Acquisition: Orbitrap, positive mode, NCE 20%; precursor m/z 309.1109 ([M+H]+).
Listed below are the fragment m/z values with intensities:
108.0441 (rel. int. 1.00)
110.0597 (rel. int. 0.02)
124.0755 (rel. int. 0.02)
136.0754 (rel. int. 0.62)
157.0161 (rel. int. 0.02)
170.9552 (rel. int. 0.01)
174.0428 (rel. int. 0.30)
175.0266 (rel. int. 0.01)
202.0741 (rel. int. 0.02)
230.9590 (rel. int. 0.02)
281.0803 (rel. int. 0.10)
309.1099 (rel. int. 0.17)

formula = C14H17ClN4O2
smiles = CCOc1ncccc1CNC(=O)c1nn(CC)cc1Cl
name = 4-CHLORO-N-[(2-ETHOXYPYRIDIN-3-YL)METHYL]-1-ETHYL-1H-PYRAZOLE-3-CARBOXAMIDE
